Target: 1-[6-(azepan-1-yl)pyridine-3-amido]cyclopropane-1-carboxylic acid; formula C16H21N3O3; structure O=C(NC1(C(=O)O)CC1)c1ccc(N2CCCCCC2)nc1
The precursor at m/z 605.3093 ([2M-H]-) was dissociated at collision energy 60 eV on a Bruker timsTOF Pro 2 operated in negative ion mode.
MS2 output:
175.123	58	C11H15N2-
228.150	2	C14H18N3-
230.128	12	C13H16N3O-
231.152	3
258.161	100	C15H20N3O-
302.151	87	C16H20N3O3-
